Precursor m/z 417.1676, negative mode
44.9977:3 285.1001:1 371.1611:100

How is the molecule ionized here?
[M+HCOO]-
Candidate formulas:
C14H30Cl2N4O3 (-0.3 ppm), C19H30FO2PS (+1.6 ppm), C20H24N2O5 (+2.4 ppm); 39 CHNOPSFCl formulas within 5 ppm
Candidate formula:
C20H24N2O5
Sum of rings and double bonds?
10
Functional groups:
amide, methoxy, benzene ring
Give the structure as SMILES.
COc1cc(C(=O)Nc2cccc(OCC(=O)N(C)C)c2)cc(OC)c1C
Instrument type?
Orbitrap ID-X
Which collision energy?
20% (normalized)
